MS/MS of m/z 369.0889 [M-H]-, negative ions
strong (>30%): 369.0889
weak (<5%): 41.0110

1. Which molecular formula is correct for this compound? C17H17F3N2O2S
2. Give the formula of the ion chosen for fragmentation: C17H16F3N2O2S-
3. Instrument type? Orbitrap ID-X
4. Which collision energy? NCE 20
